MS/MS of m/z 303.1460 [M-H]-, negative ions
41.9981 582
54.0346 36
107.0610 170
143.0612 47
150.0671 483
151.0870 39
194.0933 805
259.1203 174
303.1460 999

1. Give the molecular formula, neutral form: C15H20N4O3
2. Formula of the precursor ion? C15H19N4O3-
3. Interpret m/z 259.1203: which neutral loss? C2H4O
4. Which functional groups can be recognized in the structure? amide, pyrazole
5. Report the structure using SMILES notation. Cc1noc(C)c1CNC(=O)c1n[nH]c2c1CC(C)OC2C
6. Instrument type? Orbitrap ID-X
7. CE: stepped or merged NCE 20/30/60
